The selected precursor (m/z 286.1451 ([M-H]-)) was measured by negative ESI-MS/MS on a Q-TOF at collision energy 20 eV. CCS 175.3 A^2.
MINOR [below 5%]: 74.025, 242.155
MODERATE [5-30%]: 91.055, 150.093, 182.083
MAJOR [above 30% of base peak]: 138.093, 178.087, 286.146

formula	C17H21NO3
smiles	O=C(O)CN(CCc1ccccc1)C(=O)C1CC=CCC1
name	2-[1-(cyclohex-3-en-1-yl)-N-(2-phenylethyl)formamido]acetic acid
